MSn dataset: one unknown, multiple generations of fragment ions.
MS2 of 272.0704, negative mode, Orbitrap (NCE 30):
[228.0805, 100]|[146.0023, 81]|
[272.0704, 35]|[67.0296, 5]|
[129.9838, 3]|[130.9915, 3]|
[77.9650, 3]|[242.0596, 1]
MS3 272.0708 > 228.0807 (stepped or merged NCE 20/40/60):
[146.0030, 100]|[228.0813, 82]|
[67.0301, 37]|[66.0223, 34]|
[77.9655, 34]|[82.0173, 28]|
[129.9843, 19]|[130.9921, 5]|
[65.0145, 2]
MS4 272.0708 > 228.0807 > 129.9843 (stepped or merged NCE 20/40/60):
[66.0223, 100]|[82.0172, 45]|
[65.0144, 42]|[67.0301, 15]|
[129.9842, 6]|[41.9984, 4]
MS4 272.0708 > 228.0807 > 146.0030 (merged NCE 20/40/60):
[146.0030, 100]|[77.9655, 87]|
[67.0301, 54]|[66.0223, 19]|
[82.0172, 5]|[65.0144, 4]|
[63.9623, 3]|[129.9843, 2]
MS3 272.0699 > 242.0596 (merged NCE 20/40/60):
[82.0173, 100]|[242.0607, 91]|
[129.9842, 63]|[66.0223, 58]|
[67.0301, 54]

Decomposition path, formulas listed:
C10H14N3O4S- -(CO2)-> C9H14N3O2S- -(C6H12N)-> C3H2N2O2S-
C10H14N3O4S- -(CO2)-> C9H14N3O2S- -(C6H10)-> C3H4N3O2S-
C10H14N3O4S- -(CH2O)-> C9H12N3O3S-
Adduct: [M-H]-
Formula: C10H15N3O4S
Smiles: CCC1(C(=O)O)CCN(S(=O)(=O)c2cnc[nH]2)C1
